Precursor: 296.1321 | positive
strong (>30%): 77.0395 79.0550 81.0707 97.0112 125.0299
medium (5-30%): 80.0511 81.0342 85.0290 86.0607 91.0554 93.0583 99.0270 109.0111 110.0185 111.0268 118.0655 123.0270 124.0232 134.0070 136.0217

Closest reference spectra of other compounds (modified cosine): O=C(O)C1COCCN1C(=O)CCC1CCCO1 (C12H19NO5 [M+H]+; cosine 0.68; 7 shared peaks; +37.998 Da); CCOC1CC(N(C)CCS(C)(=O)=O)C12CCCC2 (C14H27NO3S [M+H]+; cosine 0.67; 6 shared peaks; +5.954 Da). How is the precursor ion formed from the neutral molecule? [M+H]+. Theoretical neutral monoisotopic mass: 295.1242. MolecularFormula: C15H21NO3S. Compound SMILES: O=C(CCC1CCCO1)N1CCOC(c2cccs2)C1. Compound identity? 3-(oxolan-2-yl)-1-[2-(thiophen-2-yl)morpholin-4-yl]propan-1-one. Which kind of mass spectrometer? Bruker timsTOF Pro 2. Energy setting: 60 eV. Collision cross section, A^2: 169.6.
